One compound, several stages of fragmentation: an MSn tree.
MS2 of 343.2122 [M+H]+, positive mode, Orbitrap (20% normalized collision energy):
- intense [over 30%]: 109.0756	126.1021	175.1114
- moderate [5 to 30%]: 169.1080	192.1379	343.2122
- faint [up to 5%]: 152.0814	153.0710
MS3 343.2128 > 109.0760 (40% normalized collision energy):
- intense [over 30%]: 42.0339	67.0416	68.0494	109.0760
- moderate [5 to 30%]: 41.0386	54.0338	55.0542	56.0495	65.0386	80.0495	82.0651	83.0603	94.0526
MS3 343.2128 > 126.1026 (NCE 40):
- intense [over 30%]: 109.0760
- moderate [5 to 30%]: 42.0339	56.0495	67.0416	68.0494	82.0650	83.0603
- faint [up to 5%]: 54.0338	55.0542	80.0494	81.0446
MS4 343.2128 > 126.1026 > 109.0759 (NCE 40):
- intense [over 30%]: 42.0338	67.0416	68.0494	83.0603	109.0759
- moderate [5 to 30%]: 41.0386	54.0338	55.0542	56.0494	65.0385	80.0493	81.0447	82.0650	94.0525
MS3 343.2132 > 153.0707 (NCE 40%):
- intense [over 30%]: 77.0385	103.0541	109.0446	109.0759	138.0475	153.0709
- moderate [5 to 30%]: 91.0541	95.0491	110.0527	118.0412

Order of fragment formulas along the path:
C19H27N4O2+ -(C13H18N2O2)-> C6H9N2+
C19H27N4O2+ -(C13H15NO2)-> C6H12N3+ -(H3N)-> C6H9N2+
Neutral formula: C19H26N4O2. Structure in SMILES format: COc1cccc2c1CCCC(NC(=O)NCCc1cnn(C)c1)C2.
